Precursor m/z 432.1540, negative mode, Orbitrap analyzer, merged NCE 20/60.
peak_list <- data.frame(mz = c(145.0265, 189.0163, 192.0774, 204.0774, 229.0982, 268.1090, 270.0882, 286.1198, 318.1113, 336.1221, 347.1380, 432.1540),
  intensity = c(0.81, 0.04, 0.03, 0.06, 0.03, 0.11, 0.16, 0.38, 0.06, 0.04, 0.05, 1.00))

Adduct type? [M-H]-
What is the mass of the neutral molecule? 433.1613
What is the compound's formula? C22H22F3N3O3
Which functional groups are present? ketone; benzene ring; pyrimidine; trifluoromethyl
Any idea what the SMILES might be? n1(C)c2c(c(=O)n(C)c1=O)C(c1ccc(C(F)(F)F)cc1)C1=C(CC(C)(C)CC1=O)N2
